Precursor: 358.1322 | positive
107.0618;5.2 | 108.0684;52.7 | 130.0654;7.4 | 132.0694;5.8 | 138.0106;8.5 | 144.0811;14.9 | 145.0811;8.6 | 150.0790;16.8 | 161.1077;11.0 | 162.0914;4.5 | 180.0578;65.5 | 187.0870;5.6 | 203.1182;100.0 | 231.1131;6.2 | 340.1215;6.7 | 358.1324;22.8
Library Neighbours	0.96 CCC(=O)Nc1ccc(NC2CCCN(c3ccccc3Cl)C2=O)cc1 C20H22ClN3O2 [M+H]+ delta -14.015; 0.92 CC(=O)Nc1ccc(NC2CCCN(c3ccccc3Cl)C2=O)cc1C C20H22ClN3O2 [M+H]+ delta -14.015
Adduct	[M+H]+
Neutral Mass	357.1244
Candidate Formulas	C16H23NO6S (+0.9 ppm), C19H20ClN3O2 (+1.5 ppm), C15H24N3O3PS (-7.5 ppm); 73 CHNOPSFCl formulas within 10 ppm
Formula	C19H20ClN3O2
Smiles	C1(=O)C(Nc2ccc(NC(C)=O)cc2)CCCN1c1ccccc1Cl
Name	N-(4-{[1-(2-chlorophenyl)-2-oxopiperidin-3-yl]amino}phenyl)acetamide
Instrument	Bruker timsTOF Pro 2
Collision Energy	20/40/60 eV combined
Ccs	190.1
